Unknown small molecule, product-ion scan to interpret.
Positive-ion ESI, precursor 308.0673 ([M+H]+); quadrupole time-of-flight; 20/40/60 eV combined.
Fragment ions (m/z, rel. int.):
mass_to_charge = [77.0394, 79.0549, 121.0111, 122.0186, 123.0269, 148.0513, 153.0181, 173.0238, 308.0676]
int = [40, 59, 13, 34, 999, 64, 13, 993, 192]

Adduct [M+H]+ -> M = 308.0673 - 1.0073 = 307.0600 Da
60 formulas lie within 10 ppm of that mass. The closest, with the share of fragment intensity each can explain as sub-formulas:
C9H9N9O2S +0.1 ppm, 100%
C11H12F3N3O2S -0.7 ppm, 100%
C13H10FN3O5 -1.4 ppm, 100%
C16H9N3O4 +2.3 ppm, 100%
C14H11F2N3OS +3.0 ppm, 100%
Both C14H11F2N3OS and C16H9N3O4 account for the product ions equally. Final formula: C14H11F2N3OS (+3.0 ppm, RDBE 10).
Interpreting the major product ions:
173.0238 C8H7F2S+, loss of C6H5N3O
148.0513 C7H6N3O+, loss of C7H6F2S
123.0269 C7H7S+, loss of C7H5F2N3O
What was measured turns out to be O=c1n(Cc2ccc(SC(F)F)cc2)nc2ccccn12, i.e. C14H11F2N3OS.
